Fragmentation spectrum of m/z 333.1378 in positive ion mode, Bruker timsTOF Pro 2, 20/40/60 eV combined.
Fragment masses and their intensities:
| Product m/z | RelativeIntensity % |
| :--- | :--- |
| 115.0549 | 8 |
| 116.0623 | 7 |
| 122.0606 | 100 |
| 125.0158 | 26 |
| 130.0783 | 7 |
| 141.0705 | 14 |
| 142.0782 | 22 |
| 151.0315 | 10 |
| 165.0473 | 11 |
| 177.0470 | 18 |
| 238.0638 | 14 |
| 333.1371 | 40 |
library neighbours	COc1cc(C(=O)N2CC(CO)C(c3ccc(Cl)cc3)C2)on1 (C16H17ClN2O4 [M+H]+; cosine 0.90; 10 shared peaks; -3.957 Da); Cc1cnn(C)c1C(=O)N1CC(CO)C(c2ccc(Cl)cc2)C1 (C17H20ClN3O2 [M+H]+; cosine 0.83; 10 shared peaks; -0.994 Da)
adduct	[M+H]+
candidate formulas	C18H21ClN2O2 (+4.1 ppm), C15H22ClF5 (-7.5 ppm), C10H18FN8O2P (+9.3 ppm); 62 CHNOPSFCl formulas within 10 ppm
formula	C18H21ClN2O2
fragments	238.0638 C12H13ClNO2+, 177.0470 C11H10Cl+, 142.0782 C11H10+, 125.0158 C7H6Cl+, 122.0606 C7H8NO+
groups	amide, alcohol, benzene ring, pyrrolidine, aryl chloride
name	[(3S,4R)-4-(4-chlorophenyl)-1-(1,5-dimethyl-1H-pyrrole-2-carbonyl)pyrrolidin-3-yl]methanol
smiles	c1(C2CN(C(=O)c3ccc(C)n3C)CC2CO)ccc(Cl)cc1
